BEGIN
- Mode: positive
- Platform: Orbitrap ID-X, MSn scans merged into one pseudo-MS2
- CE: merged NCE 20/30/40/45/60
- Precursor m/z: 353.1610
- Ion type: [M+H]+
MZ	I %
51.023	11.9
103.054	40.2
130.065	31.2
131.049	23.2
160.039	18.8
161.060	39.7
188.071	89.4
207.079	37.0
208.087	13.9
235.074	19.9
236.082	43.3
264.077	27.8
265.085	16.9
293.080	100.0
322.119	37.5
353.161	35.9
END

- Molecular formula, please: C19H20N4O3
- Structure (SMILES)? c1(N)ccc(C2=NN(C(=O)NC)C(C)Cc3cc4c(cc32)OCO4)cc1
